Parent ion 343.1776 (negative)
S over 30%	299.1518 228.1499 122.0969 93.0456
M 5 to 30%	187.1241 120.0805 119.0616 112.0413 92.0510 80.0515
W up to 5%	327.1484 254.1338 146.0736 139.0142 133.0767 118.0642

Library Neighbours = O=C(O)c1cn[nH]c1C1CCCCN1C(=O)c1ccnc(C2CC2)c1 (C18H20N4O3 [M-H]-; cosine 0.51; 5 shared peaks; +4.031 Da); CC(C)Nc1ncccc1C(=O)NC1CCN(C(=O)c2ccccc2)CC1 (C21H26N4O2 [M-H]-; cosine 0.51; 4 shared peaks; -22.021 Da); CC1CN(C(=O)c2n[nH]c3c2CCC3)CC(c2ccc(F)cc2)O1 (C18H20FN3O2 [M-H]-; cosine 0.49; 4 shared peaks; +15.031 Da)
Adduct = [M-H]-
Candidate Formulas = C18H24N4O3 (+0.1 ppm), C13H27F3N4OS (-2.6 ppm), C18H29FO3S (+7.9 ppm), C14H30ClFN2O4 (-8.5 ppm), C14H28N6S2 (+9.3 ppm); 43 CHNOPSFCl formulas within 10 ppm
Formula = C18H24N4O3
Rdbe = 9
Smiles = N1(c2ccncc2)CCC(CCNC(=O)c2conc2COC)CC1
Instrument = Bruker timsTOF Pro 2
Collision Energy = 40 eV
Ccs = 200.0
